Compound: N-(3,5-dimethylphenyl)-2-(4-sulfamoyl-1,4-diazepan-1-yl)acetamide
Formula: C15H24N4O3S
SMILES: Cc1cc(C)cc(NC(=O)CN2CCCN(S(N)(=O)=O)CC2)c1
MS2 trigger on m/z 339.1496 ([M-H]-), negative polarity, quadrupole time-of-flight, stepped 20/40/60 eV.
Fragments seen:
77.965 ... 452 = NO2S-
120.082 ... 294 = C8H10N-
260.177 ... 999 = C15H22N3O-
339.151 ... 281 = C15H23N4O3S-
